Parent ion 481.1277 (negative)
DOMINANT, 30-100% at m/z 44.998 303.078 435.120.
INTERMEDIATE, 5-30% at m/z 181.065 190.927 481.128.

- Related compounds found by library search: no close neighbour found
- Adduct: [M+HCOO]-
- Monoisotopic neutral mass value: 436.1289
- Formula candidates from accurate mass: C22H25ClO7 (+1.4 ppm), C16H17F5N6O3 (+2.9 ppm), C13H29N2O10PS (+3.3 ppm), C17H26Cl2N4O5 (+3.4 ppm), C17H34Cl2O4S2 (+4.4 ppm); 134 CHNOPSFCl formulas within 5 ppm
- Neutral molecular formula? C22H25ClO7
- Which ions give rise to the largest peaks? 435.120 C22H24ClO7-; 303.078 C17H16ClO3-; 181.065 C13H9O-
- What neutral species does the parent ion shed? CH2O2 (formic acid from the adduct) to 435.120
- Chemical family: Benzene and substituted derivatives / Diphenylmethanes
- Which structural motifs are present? alcohol; benzene ring; aryl chloride
- Inferred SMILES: CCOc1ccc(Cc2cc(C34OCC(CO)(O3)C(O)C(O)C4O)ccc2Cl)cc1
- Exam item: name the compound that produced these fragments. Ertugliflozin
- Which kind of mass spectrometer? Orbitrap ID-X
- Which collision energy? stepped or merged NCE 15/20/60
